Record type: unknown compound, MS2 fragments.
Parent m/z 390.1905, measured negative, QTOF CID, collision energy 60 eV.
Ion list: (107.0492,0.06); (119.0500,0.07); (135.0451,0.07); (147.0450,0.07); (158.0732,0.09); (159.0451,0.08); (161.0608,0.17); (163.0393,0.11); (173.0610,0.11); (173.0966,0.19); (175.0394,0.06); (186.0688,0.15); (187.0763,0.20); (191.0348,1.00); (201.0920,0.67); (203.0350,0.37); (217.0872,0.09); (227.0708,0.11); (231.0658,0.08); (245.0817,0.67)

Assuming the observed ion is [M-H]-, M is 390.1905 + 1.0073 = 391.1978 Da.
Within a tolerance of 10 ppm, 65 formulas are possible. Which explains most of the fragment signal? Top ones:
C17H25N7O4 +2.5 ppm, 100%
C15H27F2N7OS +3.0 ppm, 100%
C21H29NO6 -4.4 ppm, 100%
While C21H29NO6 and C17H25N7O4 explain an equal share of the peaks, the assignment goes to C21H29NO6 (-4.4 ppm, RDBE 8).
Fragment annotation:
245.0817 C14H13O4-, loss of C7H15NO2
201.0920 C13H13O2-, loss of C8H15NO4
191.0348 C10H7O4-, loss of C11H21NO2
187.0763 C12H11O2-, loss of C9H17NO4
186.0688 C12H10O2-, loss of C9H18NO4
173.0966 C12H13O-, loss of C9H15NO5
173.0610 C11H9O2-, loss of C10H19NO4
163.0393 C9H7O3-, loss of C12H21NO3
161.0608 C10H9O2-, loss of C11H19NO4
Annotated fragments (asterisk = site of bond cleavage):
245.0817 *C(C)=CCc1c(O)c2c(c(C)c1OC)COC2=O
191.0348 *c1c(O)c2c(c(C)c1OC)COC2=O
163.0393 *c1c(*)c(O)c2c(c1C)COC2=O
Compound: c12c(O)c(CC=C(C)CCC(=O)NCC(C)(C)O)c(OC)c(C)c1COC2=O; Formula: C21H29NO6
